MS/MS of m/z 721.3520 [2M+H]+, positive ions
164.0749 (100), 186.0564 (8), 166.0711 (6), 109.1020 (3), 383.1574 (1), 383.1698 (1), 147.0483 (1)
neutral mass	360.1719
formula	C16H28N2O5S
groups	carboxylic acid, sulfone, urea
smiles	C(=O)(O)C1CC(C(C)NC(=O)NCC2CCCCS2(=O)=O)C1(C)C
instrument	Bruker timsTOF Pro 2
collision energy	60 eV
ccs	262.5
